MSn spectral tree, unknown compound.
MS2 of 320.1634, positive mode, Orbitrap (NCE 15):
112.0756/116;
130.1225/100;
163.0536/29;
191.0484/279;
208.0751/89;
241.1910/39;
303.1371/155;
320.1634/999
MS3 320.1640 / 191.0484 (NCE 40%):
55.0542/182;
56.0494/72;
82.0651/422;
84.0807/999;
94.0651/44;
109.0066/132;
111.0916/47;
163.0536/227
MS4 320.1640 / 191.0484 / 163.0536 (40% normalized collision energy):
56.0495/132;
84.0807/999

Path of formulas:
C13H26N3O4S+, minus C7H15NO gives C6H11N2O3S+, minus CO gives C5H11N2O2S+
Adduct	[M+H]+
Formula	C13H25N3O4S
Smiles	C1CC(NC(=O)C2CCN(S(N)(=O)=O)CC2)CCC1CO
